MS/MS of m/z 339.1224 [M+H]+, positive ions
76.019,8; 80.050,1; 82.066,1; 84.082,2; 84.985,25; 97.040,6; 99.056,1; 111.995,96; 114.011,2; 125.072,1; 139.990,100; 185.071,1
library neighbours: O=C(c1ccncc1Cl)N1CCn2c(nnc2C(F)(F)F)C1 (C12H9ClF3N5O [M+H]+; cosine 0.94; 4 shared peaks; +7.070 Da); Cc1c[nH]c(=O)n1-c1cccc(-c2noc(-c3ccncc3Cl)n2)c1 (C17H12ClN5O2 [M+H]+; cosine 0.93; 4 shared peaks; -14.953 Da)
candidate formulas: C8H18F4N6O2S (+0.9 ppm), C15H19ClN4O3 (+1.6 ppm), C15H19ClF4N2 (-6.4 ppm), C11H20F5N2O2P (-9.3 ppm), C11H15ClN10O (+9.6 ppm); 77 CHNOPSFCl formulas within 10 ppm
formula: C15H19ClN4O3
smiles: COCCN1C(=O)NC2CN(C(=O)c3ccncc3Cl)CCC21
instrument: Bruker timsTOF Pro 2
collision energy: 60 eV
ccs: 170.9
